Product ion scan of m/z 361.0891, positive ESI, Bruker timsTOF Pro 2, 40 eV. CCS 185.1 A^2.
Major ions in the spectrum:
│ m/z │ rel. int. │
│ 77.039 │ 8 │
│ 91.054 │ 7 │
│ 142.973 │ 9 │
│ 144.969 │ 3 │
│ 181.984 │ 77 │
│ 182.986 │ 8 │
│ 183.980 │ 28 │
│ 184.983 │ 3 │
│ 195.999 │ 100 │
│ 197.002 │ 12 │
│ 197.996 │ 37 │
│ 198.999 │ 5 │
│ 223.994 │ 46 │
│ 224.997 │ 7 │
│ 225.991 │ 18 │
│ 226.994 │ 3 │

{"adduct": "[M+H]+", "formula": "C17H17ClN4OS", "smiles": "C(#C)CCC1(CCNC(=O)CCc2nc3cc(Cl)ccc3s2)N=N1"}
